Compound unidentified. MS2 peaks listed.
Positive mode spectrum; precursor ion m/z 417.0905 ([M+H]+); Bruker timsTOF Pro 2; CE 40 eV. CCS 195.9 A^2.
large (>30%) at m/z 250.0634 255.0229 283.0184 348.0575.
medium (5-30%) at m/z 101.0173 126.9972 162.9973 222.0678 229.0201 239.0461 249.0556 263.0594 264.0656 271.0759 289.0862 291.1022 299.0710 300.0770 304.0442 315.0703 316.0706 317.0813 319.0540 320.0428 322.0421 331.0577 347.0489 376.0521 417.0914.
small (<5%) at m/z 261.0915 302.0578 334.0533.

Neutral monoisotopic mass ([M+H]+): 417.0905 - 1.0073 = 416.0832 Da
Q: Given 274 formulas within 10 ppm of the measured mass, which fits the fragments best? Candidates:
C21H10F2N6O2 -0.3 ppm, 89%
C23H16N2O4S +0.3 ppm, 99%
C13H14F2N8O4S +1.3 ppm, 95%
C10H15F3N8O5S -1.4 ppm, 90%
With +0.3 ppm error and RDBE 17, C23H16N2O4S fits the fragments better than the alternatives.
Fragment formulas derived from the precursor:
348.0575 C19H12N2O3S+, loss of C4H5O
347.0489 C19H11N2O3S+, loss of C4H6O
319.0540 C18H11N2O2S+, loss of C5H6O2
289.0862 C19H13O3+, loss of C4H4N2OS
283.0184 C14H7N2O3S+, loss of C9H10O
264.0656 C16H10NO3+, loss of C7H7NOS
255.0229 C13H7N2O2S+, loss of C10H10O2
249.0556 C16H9O3+, loss of C7H8N2OS
126.9972 C4H3N2OS+, loss of C19H14O3
Portions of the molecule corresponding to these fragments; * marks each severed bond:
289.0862 *c1oc2ccccc2c(=O)c1C(*)c1cccc(OCC=C)c1
283.0184 *C1c2c(oc3ccccc3c2=O)C(=O)N1c1nccs1
126.9972 *C(=O)N(*)c1nccs1
Verdict: C=CCOc1cccc(C2c3c(oc4ccccc4c3=O)C(=O)N2c2nccs2)c1 (formula C23H16N2O4S).
